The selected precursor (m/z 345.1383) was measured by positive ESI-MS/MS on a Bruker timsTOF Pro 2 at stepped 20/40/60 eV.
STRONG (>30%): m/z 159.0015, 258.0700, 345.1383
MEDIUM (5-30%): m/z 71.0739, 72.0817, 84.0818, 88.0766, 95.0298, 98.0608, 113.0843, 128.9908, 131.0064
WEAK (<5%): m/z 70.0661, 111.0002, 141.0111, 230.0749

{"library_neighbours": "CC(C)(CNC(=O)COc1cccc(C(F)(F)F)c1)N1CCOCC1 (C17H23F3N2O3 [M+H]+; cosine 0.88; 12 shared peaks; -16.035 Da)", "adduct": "[M+H]+", "neutral_mass": "344.1303", "formula": "C16H22ClFN2O3", "neutral_losses": "C4H9NO (morpholine) to 258.0700", "smiles": "CC(C)(CNC(=O)COc1c(F)cccc1Cl)N1CCOCC1"}
